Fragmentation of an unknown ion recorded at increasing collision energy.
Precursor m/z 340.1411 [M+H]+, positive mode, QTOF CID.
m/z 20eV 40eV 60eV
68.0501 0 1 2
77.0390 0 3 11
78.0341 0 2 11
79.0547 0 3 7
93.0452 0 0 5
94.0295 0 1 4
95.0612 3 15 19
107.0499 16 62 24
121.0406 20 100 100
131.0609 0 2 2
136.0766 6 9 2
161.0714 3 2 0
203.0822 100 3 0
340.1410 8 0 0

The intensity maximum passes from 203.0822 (C11H11N2O2+) at low energy to 121.0406 (C6H5N2O+) at high energy.
Q: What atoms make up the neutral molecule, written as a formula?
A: C17H17N5O3
Q: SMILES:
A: COc1ccccc1C(NC(=O)Nc1cccnc1)c1noc(C)n1
Q: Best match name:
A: 3-[(2-methoxyphenyl)(5-methyl-1,2,4-oxadiazol-3-yl)methyl]-1-(pyridin-3-yl)urea
